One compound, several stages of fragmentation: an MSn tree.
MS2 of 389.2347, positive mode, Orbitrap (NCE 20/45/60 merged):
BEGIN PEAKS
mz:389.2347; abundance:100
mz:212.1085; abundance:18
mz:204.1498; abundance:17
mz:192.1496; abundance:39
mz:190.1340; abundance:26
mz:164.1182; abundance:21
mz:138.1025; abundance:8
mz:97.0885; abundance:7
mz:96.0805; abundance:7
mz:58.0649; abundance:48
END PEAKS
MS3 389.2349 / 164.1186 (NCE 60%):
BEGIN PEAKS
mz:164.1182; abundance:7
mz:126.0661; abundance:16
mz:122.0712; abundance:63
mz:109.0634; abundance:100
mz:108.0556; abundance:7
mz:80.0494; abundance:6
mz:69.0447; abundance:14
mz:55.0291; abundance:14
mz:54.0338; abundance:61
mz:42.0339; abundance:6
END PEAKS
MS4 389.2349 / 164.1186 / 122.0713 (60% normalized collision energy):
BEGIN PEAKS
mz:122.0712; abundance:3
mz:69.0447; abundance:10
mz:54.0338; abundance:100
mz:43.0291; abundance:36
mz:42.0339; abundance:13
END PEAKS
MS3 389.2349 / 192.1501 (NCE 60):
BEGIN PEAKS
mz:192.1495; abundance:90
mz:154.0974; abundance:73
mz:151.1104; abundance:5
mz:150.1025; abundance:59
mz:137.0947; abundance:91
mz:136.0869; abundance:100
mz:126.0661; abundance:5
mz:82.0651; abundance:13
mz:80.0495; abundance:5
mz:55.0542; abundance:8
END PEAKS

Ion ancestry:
C21H30FN4O2+, minus C12H16FNO2 gives C9H14N3+, minus C3H6 gives C6H8N3+
1. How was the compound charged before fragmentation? [M+H]+
2. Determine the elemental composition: C21H29FN4O2
3. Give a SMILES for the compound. OC(COc1ccccc1F)CN1CCCC(c2nnc3n2CCCCC3)C1
